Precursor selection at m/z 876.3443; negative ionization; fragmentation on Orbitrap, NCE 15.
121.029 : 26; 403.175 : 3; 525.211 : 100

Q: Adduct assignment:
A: [M+HCOO]-
Q: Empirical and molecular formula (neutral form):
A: C45H53NO14
Q: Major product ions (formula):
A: 525.211 C29H33O9-
Q: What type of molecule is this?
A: Diterpenoids
Q: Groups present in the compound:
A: ester, amide, ketone, alcohol, benzene ring
Q: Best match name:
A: Cephalomannine
Q: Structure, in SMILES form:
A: O=C1C(OC(C)=O)C2=C(C)C(OC(=O)C(O)C(NC(=O)C(C)=CC)c3ccccc3)CC(O)(C(OC(=O)c3ccccc3)C3C4(OC(C)=O)COC4CC(O)C13C)C2(C)C
Q: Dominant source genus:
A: Taxus
